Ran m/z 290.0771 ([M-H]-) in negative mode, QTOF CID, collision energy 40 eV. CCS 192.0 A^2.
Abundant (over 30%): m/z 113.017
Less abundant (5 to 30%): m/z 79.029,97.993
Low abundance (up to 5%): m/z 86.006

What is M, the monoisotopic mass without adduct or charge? 291.0842
What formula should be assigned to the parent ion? C14H13FN3OS-
Main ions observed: 113.017 C4H5N2S-, 97.993 C3H2N2S-, 79.029 C4H3N2-
m/z 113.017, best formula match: C4H5N2S-
Which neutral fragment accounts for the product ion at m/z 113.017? C10H8FNO
Which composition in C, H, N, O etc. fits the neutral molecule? C14H14FN3OS
Total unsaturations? 9
functional_groups: urea, benzene ring, thiazole, aryl fluoride
Deduced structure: Cc1cnc(NC(=O)NC2CCc3cc(F)ccc32)s1
